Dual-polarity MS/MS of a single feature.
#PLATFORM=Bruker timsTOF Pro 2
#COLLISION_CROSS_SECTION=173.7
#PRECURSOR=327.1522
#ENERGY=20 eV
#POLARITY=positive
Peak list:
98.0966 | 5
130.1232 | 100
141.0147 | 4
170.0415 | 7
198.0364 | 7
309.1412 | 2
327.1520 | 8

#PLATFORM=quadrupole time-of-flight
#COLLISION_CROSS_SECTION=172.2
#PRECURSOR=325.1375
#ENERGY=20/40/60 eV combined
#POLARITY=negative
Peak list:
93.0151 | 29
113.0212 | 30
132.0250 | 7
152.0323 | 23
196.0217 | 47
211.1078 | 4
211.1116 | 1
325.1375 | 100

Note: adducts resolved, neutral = 326.1449 from 327.1522 as [M+H]+, 326.1448 from 325.1375 as [M-H]-.
1. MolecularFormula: C16H20F2N2O3
2. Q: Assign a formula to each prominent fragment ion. from the [M+H]+ precursor, 198.0364 C9H6F2NO2+, 170.0415 C8H6F2NO+, 141.0147 C7H3F2O+, 130.1232 C7H16NO+, 98.0966 C6H12N+
3. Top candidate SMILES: COCC1CCCN(C(=O)CNC(=O)c2cc(F)cc(F)c2)C1
